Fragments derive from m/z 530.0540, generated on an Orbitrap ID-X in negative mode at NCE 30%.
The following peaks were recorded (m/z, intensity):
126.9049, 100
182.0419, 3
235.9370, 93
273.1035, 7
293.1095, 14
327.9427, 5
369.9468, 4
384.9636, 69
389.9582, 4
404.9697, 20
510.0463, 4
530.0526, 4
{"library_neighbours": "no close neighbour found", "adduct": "[M-H]-", "neutral_mass": "531.0631", "formula": "C21H21F3IN3O2", "precursor_ion": "C21H20F3IN3O2-", "fragments": "510.0463 C21H19F2IN3O2-, 327.9427 C12H5F2IN-, 235.9370 C6H4FIN-, 182.0419 C9H6F2NO-, 126.9049 I-", "smiles": "O=C(c1ccc(F)c(F)c1Nc1ccc(I)cc1F)N1CC(O)(C2CCCCN2)C1", "name": "Cobimetinib"}
